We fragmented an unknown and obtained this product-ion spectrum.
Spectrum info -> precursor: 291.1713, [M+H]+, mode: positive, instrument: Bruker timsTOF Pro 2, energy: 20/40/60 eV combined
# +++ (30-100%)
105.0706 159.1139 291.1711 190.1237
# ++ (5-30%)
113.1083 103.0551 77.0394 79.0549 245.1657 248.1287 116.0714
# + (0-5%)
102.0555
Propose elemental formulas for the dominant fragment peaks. 190.1237 C12H16NO+, 159.1139 C7H15N2O2+, 105.0706 C8H9+. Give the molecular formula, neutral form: C16H22N2O3. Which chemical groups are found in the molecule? carboxylic acid, amide, tertiary amine, benzene ring. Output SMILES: CC(C(=O)N1CCCN(CC(=O)O)CC1)c1ccccc1.
